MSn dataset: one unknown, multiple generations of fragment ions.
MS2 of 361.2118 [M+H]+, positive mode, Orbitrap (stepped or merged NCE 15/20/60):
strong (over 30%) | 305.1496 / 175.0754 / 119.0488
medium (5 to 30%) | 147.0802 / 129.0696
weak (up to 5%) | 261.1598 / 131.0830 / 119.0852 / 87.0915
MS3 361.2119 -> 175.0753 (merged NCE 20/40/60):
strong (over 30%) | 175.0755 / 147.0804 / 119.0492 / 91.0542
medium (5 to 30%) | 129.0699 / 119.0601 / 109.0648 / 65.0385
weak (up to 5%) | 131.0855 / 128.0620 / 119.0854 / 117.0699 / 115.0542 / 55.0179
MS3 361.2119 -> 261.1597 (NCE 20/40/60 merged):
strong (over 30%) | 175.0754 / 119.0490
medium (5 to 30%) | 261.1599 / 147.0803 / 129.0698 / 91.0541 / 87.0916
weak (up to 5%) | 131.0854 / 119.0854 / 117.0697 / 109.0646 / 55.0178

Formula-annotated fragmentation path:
C20H29N2O4+ -(C9H18N2O2)-> C11H11O2+
C20H29N2O4+ -(C5H8O2)-> C15H21N2O2+
FORMULA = C20H28N2O4
NAME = tert-butyl 4-[4-(4-methylphenyl)-4-oxobutanoyl]piperazine-1-carboxylate
SMILES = C(CC(=O)c1ccc(C)cc1)C(=O)N1CCN(C(=O)OC(C)(C)C)CC1
